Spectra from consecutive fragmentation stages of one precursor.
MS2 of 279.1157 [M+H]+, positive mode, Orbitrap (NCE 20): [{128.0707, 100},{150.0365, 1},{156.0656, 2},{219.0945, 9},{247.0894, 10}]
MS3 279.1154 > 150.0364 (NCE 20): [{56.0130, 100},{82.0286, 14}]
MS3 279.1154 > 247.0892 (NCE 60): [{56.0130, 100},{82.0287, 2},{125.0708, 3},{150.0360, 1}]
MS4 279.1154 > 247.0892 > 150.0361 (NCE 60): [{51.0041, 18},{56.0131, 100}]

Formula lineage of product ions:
C11H17F2N2O4+ -(C6H11NO2)-> C5H6F2NO2+
C11H17F2N2O4+ -(CH4O)-> C10H13F2N2O3+ -(C5H7NO)-> C5H6F2NO2+
- Neutral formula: C11H16F2N2O4
- Inferred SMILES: COC(=O)N1CCCC1C(=O)N1CC(OC(F)F)C1
